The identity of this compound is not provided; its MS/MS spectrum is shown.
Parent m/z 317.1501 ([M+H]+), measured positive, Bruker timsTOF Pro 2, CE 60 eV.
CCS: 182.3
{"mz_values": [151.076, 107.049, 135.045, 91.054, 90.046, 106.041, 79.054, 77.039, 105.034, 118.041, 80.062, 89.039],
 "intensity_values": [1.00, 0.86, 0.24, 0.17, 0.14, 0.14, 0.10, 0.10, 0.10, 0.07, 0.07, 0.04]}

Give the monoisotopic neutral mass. 316.1423. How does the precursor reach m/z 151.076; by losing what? C8H10N2O2. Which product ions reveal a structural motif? 107.049 = hydroxybenzyl, 91.054 = benzyl/tropylium, 77.039 = phenyl. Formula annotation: C17H20N2O4. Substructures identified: ester; methoxy; aniline nitrogen; benzene ring; pyridine. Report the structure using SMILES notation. CCOC(=O)c1ccc(NCc2ccc(OC)c(OC)c2)cn1.
